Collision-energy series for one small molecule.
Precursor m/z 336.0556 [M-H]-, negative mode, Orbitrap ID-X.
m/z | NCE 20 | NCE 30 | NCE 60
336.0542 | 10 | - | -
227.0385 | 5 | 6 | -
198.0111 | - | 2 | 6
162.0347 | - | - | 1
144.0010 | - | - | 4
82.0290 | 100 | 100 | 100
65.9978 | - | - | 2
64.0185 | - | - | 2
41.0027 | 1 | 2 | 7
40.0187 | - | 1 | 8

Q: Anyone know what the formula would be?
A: C15H13ClFN3O3
Q: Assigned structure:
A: C1C(C(=O)Nc2ccc(F)c(Cl)c2)CN1C(=O)c1cc(C)on1
